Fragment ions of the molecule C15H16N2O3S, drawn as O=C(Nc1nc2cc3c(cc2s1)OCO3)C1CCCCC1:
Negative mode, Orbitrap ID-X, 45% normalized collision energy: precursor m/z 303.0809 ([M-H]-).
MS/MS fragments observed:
- Major, 30-100%: 165.0119 [C7H5N2OS-],193.0068 [C8H5N2O2S-]
- Moderate, 5-30%: 275.0851 [C14H15N2O2S-],274.0771 [C14H14N2O2S-],303.0799 [C15H15N2O3S-],190.9912 [C8H3N2O2S-],151.0869,138.0012 [C6H4NOS-],164.0042 [C7H4N2OS-]
- Minor, 0-5%: 82.9954,162.9964 [C7H3N2OS-],57.9751,191.9989 [C8H4N2O2S-]
